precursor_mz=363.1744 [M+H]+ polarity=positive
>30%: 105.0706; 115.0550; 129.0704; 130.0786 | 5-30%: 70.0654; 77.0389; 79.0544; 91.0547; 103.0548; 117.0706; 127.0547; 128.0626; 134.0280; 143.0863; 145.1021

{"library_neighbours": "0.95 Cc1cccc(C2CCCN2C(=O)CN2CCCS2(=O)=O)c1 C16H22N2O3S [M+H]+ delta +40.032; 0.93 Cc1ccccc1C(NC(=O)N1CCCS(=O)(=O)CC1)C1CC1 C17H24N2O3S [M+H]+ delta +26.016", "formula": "C19H26N2O3S", "diagnostic_ions": "91.0547 = benzyl/tropylium", "smiles": "Cc1ccccc1C1CC(N(C(=O)CN2CCCS2(=O)=O)C2CC2)C1", "instrument": "Bruker timsTOF Pro 2", "collision_energy": "60 eV", "ccs": "191.5"}
